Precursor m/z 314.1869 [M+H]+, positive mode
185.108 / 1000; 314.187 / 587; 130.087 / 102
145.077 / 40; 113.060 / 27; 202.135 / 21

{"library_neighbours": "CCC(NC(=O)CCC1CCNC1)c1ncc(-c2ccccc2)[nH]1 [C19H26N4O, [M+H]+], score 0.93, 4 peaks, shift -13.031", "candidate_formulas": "C18H23N3O2 (+1.9 ppm), C11H28N3O5P (+9.5 ppm), C16H22F3N3 (+9.7 ppm); 26 CHNOPSFCl formulas within 10 ppm", "formula": "C18H23N3O2", "fragments": "185.108 C12H13N2+; 145.077 C9H9N2+; 130.087 C6H12NO2+", "smiles": "CCC(NC(=O)CC1CCCO1)c1nc(-c2ccccc2)c[nH]1", "instrument": "Bruker timsTOF Pro 2", "collision_energy": "20 eV", "ccs": "178.9"}
